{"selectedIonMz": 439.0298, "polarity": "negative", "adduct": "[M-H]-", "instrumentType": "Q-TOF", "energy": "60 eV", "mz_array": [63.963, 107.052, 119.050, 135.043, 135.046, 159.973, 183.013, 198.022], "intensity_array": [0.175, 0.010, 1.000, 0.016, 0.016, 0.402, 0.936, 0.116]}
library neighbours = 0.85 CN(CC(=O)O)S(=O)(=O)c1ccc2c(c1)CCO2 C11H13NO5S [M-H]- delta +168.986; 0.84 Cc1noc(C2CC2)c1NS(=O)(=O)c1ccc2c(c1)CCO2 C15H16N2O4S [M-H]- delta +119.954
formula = C19H18Cl2N2O4S
precursor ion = C19H17Cl2N2O4S-
fragments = 198.022 C8H8NO3S-; 183.013 C8H7O3S-; 159.973 C6H4Cl2N-; 119.050 C8H7O-; 63.963 O2S-
groups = amide, sulfonamide, benzene ring, pyrrolidine, aryl chloride
smiles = O=C(Nc1cc(Cl)ccc1Cl)C1CCCN1S(=O)(=O)c1ccc2c(c1)CCO2
